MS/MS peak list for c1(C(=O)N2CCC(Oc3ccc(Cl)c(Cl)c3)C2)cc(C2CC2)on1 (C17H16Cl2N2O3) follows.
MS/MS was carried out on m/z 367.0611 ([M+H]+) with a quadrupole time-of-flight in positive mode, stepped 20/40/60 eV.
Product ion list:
mass|RelativeIntensity|Annotation
69.034|14|C4H5O+
96.044|8|C5H6NO+
132.961|6|C5H3Cl2+
136.040|100|C7H6NO2+
145.065|5|C10H9O+
158.977|12|C7H5Cl2+
160.956|6|C6H3Cl2O+
174.971|3|C7H5Cl2O+
180.033|4|
186.972|10|C8H5Cl2O+
205.098|24|C11H13N2O2+
229.977|6|C9H6Cl2NO2+
258.009|6|C11H10Cl2NO2+
367.061|54|C17H17Cl2N2O3+
